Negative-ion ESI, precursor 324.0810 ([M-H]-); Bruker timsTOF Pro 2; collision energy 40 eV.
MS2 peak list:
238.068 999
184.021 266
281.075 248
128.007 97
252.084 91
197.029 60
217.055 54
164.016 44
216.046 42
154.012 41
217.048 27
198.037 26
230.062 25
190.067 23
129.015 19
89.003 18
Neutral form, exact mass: 325.0874
Formula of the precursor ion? C14H12F2N3O4-
What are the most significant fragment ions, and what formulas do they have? 238.068 C12H10F2NO2-; 184.021 C8H4F2NO2-; 164.016 C8H3FNO2-; 154.012 C7H2F2NO-
Calculated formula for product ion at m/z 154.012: C7H2F2NO-
What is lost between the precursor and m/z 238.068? C2H2N2O2
Which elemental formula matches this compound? C14H13F2N3O4
rdbe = 9
Detected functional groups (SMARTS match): amide; phenol; benzene ring; piperidine; aryl fluoride
Structure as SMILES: O=C(c1ccc(F)c(O)c1F)N1CCC(c2n[nH]c(=O)o2)CC1
Record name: 5-[1-(2,4-difluoro-3-hydroxybenzoyl)piperidin-4-yl]-2,3-dihydro-1,3,4-oxadiazol-2-one
